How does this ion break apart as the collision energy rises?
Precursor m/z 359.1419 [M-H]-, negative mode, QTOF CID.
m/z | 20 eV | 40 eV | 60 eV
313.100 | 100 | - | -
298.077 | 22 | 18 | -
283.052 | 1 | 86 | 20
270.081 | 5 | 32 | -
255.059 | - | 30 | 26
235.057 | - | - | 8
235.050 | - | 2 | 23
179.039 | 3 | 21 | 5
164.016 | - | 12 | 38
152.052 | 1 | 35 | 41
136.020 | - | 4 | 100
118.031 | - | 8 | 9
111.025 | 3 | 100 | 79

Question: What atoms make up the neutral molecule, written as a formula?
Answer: C19H21FN2O4
Question: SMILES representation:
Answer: CCOC(=O)Nc1cccc(C(=O)N(C)Cc2ccc(OC)c(F)c2)c1
